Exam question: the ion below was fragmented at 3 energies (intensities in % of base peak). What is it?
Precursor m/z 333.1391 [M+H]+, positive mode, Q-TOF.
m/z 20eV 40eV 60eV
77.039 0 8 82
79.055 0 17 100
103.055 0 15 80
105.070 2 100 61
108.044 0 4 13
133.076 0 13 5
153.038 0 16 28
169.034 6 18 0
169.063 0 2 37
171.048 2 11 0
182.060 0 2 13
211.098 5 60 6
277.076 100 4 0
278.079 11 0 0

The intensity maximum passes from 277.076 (C12H13N4O2S+) at low energy to 79.055 (C6H7+) at high energy.
1. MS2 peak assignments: 277.076 C12H13N4O2S+, 171.048 C8H11O2S+, 169.034 C8H9O2S+, 153.038 C8H9OS+, 133.076 C8H9N2+, 105.070 C8H9+, 103.055 C8H7+, 79.055 C6H7+
2. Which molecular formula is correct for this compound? C16H20N4O2S
3. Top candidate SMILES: CCc1ccc(S(=O)(=O)Nc2nn(C(C)(C)C)cc2C#N)cc1
